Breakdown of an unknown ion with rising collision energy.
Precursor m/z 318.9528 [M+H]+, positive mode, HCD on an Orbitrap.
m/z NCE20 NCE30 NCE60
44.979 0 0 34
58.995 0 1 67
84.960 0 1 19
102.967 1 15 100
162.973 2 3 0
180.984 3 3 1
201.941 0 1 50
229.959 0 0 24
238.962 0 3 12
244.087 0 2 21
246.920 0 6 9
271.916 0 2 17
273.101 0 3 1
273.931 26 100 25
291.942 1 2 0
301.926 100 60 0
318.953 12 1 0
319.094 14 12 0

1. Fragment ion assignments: 301.926 C11H6Cl2NOS2+, 273.931 C10H6Cl2NS2+, 271.916 C10H4Cl2NS2+, 238.962 C10H6ClNS2+, 229.959 C9H6Cl2NS+, 58.995 C2H3S+, 44.979 CHS+
2. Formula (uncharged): C11H8Cl2N2OS2
3. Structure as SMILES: NC(=O)CSc1nc(-c2ccc(Cl)cc2Cl)cs1
